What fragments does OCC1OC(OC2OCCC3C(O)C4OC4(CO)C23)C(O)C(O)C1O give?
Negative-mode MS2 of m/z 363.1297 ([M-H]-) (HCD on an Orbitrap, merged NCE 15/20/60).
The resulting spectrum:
peak 44.998 I=27 CHO2-, peak 59.013 I=40 C2H3O2-, peak 71.013 I=38 C3H3O2-, peak 89.024 I=26 C3H5O3-, peak 165.055 I=25 C9H9O3-, peak 171.065 I=60 C8H11O4-, peak 183.065 I=46 C9H11O4-, peak 201.076 I=100 C9H13O5-, peak 363.129 I=28 C15H23O10-
